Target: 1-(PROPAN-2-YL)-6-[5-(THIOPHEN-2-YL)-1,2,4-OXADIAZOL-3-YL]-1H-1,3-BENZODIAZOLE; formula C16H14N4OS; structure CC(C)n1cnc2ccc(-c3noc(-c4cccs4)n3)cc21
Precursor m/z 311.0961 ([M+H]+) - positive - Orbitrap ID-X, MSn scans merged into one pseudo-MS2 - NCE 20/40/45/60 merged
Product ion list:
mz,intensity,formula
311.096,100,C16H15N4OS+
269.049,85,C13H9N4OS+
160.051,56,
110.990,48,
159.067,9,C8H7N4+
144.056,8,
226.044,3,
158.059,3,C8H6N4+
